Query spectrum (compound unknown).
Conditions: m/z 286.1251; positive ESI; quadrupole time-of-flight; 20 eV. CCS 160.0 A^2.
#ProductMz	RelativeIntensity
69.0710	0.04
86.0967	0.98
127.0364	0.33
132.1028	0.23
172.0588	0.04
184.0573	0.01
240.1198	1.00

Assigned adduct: [M+H]+. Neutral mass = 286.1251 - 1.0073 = 285.1178 Da.
25 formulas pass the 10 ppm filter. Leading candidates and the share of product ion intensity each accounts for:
C14H17F2NO3 +0.6 ppm, 100%
C9H23N3O3S2 -0.9 ppm, 100%
C9H15N7O4 -2.6 ppm, 100%
C14H17F2NO3 and C9H15N7O4 tie on the fragments. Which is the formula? C14H17F2NO3 (+0.6 ppm, RDBE 6).
The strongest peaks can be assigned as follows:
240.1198 C13H16F2NO+, loss of formic acid (or H2O + CO) (CH2O2)
172.0588 C8H8F2NO+, loss of C6H10O2
132.1028 C6H14NO2+, loss of C8H4F2O
127.0364 C7H5F2+, loss of C7H13NO3
86.0967 C5H12N+, loss of C9H6F2O3; leucine/isoleucine immonium
69.0710 C5H9+, loss of C9H9F2NO3
Product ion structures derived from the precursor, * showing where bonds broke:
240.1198 *C(NC(=O)Cc1ccc(F)cc1F)C(C)CC
172.0588 *NC(=O)Cc1ccc(F)cc1F
132.1028 *NC(C(=O)O)C(C)CC
127.0364 *Cc1ccc(F)cc1F
Match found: C14H17F2NO3 / C(=O)(Cc1ccc(F)cc1F)NC(C(=O)O)C(C)CC
